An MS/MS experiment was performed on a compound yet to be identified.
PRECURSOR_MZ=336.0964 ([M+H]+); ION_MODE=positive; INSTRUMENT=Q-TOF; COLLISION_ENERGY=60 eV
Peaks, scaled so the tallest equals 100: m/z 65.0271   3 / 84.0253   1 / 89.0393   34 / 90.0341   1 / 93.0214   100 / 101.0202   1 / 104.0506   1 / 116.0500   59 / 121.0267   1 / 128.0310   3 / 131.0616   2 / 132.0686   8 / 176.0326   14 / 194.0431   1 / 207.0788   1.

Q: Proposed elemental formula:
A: C16H12F3N3O2
Q: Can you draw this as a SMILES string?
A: O=C(Nc1ccc2[nH]ccc2c1)c1cccc(OCC(F)(F)F)n1
